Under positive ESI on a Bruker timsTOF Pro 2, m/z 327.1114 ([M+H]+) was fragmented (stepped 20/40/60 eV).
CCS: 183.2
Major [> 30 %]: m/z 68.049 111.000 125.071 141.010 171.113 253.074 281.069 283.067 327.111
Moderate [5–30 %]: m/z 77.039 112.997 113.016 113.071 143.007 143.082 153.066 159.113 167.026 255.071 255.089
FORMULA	C15H19ClN2O4
FRAGMENTS	281.069 C13H14ClN2O3+; 253.074 C12H14ClN2O2+; 171.113 C8H15N2O2+; 141.010 C7H6ClO+; 125.071 C6H9N2O+; 113.071 C5H9N2O+; 111.000 C6H4Cl+; 68.049 C4H6N+
NEUTRAL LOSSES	C2H6O (ethanol) to 281.069
DIAGNOSTIC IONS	77.039 = phenyl
SMILES	CCOC(=O)N1CCN(C(=O)COc2ccc(Cl)cc2)CC1
